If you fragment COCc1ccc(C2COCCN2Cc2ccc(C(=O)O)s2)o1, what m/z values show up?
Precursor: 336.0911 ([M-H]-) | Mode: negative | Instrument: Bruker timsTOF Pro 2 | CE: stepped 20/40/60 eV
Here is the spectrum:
above 30% of base peak at m/z 292.1019 [C15H18NO3S-].
5-30% at m/z 146.0598 [C9H8NO-] 230.0654 [C13H12NOS-] 260.0754 [C14H14NO2S-].
below 5% at m/z 93.0348 [C6H5O-] 97.0124 [C5H5S-] 105.0361 [C7H5O-] 134.0623 [C8H8NO-] 208.0963 [C11H14NO3-] 247.0641 262.0894 [C14H16NO2S-].
